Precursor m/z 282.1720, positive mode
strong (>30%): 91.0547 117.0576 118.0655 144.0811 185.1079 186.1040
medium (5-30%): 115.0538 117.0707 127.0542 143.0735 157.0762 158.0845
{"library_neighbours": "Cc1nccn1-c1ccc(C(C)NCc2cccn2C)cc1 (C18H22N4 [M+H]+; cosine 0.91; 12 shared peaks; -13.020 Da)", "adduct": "[M+H]+", "neutral_mass": "281.1640", "formula": "C16H19N5", "precursor_ion": "C16H20N5+", "fragments": "186.1040 C11H12N3+, 185.1079 C12H13N2+, 118.0655 C8H8N+", "diagnostic_ions": "91.0547 = benzyl/tropylium", "rdbe": "10", "smiles": "Cc1nccn1-c1ccc(C(C)NCc2cc[nH]n2)cc1", "instrument": "Bruker timsTOF Pro 2", "collision_energy": "60 eV", "ccs": "164.6"}
